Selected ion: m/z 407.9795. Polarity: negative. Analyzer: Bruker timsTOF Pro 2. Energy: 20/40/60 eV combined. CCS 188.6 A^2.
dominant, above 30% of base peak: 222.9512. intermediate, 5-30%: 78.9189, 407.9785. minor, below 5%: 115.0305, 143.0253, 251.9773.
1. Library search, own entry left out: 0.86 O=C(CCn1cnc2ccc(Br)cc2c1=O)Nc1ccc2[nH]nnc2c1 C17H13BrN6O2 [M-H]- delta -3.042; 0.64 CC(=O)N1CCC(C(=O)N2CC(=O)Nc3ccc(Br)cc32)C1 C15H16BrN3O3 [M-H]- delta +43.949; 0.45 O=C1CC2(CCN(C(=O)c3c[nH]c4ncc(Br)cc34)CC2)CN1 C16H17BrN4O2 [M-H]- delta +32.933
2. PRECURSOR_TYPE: [M-H]-
3. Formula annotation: C16H10BrF2N3O3
4. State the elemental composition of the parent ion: C16H9BrF2N3O3-
5. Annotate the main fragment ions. 222.9512 C8H4BrN2O-, 78.9189 Br-
6. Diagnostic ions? 78.9189 = bromide
7. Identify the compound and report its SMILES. O=C(NCc1noc(-c2cccc(Br)c2)n1)c1c(O)cc(F)cc1F
